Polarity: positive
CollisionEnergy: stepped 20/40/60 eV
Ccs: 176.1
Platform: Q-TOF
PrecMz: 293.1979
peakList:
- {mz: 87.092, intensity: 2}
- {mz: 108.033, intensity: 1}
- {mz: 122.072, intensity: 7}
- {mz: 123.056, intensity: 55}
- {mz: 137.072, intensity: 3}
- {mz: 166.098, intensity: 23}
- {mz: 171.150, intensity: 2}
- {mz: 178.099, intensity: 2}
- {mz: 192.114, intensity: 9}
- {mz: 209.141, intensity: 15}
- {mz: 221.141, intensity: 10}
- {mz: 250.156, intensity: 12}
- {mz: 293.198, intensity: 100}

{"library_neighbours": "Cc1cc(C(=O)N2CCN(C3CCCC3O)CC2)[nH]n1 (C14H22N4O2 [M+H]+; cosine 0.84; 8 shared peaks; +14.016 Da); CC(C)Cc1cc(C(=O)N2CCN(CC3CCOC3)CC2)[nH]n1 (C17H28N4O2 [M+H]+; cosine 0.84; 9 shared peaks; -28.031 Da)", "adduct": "[M+H]+", "formula": "C15H24N4O2", "smiles": "O=C(c1cc(CC)n[nH]1)N1CCN(C2CCOCC2)CC1"}
